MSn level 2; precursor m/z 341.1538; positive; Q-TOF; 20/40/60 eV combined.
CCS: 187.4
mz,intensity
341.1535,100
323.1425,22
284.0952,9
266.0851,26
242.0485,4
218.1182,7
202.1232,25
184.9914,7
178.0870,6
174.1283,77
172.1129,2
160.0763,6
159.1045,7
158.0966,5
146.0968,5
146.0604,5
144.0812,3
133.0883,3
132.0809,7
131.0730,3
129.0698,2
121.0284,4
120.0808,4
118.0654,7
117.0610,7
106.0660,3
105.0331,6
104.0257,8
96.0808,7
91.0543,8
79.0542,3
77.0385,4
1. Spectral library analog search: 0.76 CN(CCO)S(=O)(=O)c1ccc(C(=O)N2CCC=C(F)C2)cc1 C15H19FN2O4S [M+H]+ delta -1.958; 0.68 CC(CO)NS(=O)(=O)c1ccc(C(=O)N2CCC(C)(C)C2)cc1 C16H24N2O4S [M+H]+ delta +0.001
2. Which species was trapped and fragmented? [M+H]+
3. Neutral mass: 340.1457
4. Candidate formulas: C9H21F5N6S (-1.0 ppm), C16H24N2O4S (+2.5 ppm), C13H28N2O4S2 (-7.4 ppm); 59 CHNOPSFCl formulas within 10 ppm
5. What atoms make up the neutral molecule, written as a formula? C16H24N2O4S
6. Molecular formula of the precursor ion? C16H25N2O4S+
7. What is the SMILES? CC(O)CNS(=O)(=O)c1ccc(C(=O)N2CCCCCC2)cc1
